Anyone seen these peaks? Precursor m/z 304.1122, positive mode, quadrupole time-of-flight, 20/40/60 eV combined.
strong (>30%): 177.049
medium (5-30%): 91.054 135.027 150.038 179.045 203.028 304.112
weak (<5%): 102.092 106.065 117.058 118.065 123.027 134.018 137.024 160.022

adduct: [M+H]+
formula: C15H17N3O2S
smiles: O=C(Nc1ncc(-c2ccccc2)s1)NC1CCOCC1
